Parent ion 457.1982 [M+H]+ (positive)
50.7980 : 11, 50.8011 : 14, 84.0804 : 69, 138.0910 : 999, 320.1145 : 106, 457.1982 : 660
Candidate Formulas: C25H24N6O3 (-0.1 ppm), C27H27F3O3 (-0.7 ppm), C19H25N10O2P (+2.1 ppm); 105 CHNOPSFCl formulas within 5 ppm
Formula: C25H24N6O3
Precursor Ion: C25H25N6O3+
Fragments: 320.1145 C17H14N5O2+; 138.0910 C8H12NO+; 84.0804 C5H10N+
Smiles: C=CC(=O)N1CCCC(n2c(=O)n(-c3ccc(Oc4ccccc4)cc3)c3c(N)ncnc32)C1
Instrument: Orbitrap ID-X
Collision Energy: NCE 20%
